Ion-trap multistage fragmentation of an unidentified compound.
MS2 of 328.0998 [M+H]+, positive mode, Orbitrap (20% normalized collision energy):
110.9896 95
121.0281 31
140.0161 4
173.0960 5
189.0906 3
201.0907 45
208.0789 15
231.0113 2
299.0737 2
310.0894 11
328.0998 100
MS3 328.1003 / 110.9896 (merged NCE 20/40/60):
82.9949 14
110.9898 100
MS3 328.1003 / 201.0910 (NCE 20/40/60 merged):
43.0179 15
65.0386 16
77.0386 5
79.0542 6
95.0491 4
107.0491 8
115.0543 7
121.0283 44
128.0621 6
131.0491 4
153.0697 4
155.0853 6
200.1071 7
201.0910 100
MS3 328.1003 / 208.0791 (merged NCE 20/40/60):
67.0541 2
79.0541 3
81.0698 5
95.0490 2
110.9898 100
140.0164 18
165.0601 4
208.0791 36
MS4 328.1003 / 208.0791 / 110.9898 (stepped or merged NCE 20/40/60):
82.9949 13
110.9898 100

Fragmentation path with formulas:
C18H18NO3S+, minus C13H15NO2 gives C5H3OS+
C18H18NO3S+, minus C5H5NOS gives C13H13O2+
C18H18NO3S+, minus C7H4O2 gives C11H14NOS+, minus C6H11N gives C5H3OS+
Q: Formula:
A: C18H17NO3S
Q: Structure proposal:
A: O=C1CC2(CCN(C(=O)c3cccs3)CC2)Oc2ccccc21
